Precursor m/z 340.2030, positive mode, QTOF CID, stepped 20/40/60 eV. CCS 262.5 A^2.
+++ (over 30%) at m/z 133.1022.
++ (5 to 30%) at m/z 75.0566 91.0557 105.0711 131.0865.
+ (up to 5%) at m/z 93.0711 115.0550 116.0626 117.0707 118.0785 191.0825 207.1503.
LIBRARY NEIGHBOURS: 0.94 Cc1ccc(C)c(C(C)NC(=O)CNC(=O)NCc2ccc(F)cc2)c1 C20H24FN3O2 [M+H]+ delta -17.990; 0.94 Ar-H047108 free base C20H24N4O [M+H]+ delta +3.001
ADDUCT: [M+H]+
FORMULA: C20H25N3O2
FRAGMENTS: 133.1022 C10H13+; 131.0865 C10H11+; 105.0711 C8H9+; 91.0557 C7H7+; 75.0566 C2H7N2O+
SMILES: Cc1ccc(C)c(C(C)NC(=O)CNC(=O)NCc2ccccc2)c1
